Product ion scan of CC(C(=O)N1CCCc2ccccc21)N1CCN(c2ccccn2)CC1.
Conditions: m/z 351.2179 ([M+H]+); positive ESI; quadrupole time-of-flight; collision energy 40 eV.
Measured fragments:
ABUNDANT (above 30% of base peak) at m/z 147.092, 121.076, 190.134.
LOW ABUNDANCE (below 5%) at m/z 96.082, 78.034.
